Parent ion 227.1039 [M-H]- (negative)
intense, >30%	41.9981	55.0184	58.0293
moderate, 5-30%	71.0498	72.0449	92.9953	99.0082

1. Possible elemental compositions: C10H16N2O4 (+0.7 ppm), C8H18F2N2OS (+1.7 ppm), C7H17FN2O5 (-4.3 ppm), C5H17ClN6O2 (+4.5 ppm)
2. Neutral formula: C10H16N2O4
3. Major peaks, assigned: 58.0293 C2H4NO-; 55.0184 C3H3O-; 41.9981 CNO-
4. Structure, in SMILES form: CC(=O)N1CCN(C(=O)CCC(=O)O)CC1
5. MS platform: Orbitrap ID-X
6. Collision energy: NCE 60
